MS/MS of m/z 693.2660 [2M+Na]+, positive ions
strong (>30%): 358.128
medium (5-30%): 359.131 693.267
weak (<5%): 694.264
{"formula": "C18H17N5O2", "instrument": "Bruker timsTOF Pro 2", "collision_energy": "20 eV", "ccs": "242.0"}
